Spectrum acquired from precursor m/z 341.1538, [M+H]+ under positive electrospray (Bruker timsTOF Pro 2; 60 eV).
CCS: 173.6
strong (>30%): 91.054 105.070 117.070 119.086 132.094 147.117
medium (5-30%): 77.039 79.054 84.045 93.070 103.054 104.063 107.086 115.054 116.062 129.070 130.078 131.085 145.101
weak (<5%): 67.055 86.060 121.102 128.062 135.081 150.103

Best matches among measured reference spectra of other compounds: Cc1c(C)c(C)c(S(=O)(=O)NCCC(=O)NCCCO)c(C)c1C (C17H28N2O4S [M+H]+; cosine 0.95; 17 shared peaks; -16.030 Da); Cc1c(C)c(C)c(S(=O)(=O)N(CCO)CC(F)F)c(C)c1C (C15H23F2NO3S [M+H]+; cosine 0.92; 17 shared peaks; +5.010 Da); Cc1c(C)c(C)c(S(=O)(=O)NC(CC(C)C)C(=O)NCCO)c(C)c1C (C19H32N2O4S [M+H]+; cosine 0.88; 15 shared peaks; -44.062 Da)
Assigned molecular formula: C16H24N2O4S
Fragment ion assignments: 147.117 C11H15+; 132.094 C10H12+; 131.085 C10H11+
Which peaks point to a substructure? 77.039 = phenyl
Give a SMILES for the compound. Cc1c(C)c(C)c(S(=O)(=O)N2CCOC(C(N)=O)C2)c(C)c1C
